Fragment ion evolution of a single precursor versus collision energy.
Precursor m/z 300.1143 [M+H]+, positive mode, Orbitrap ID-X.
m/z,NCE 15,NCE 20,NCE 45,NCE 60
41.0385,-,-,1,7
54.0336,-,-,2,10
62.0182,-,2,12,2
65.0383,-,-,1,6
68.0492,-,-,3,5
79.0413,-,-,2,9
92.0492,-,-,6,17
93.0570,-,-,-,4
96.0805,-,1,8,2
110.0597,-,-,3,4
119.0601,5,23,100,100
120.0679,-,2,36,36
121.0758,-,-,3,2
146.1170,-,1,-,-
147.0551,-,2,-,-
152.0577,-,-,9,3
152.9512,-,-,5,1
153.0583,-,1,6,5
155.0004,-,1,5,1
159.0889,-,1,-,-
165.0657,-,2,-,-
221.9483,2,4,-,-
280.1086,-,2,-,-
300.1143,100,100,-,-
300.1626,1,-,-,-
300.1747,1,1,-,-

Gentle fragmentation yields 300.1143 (C16H15FN3O2+) as the main ion, while stronger fragmentation makes 119.0601 (C7H7N2+) the main ion.
{"formula": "C16H14FN3O2", "smiles": "O=C(c1ccnc(C2CC2)n1)N1CCOc2cccc(F)c21"}
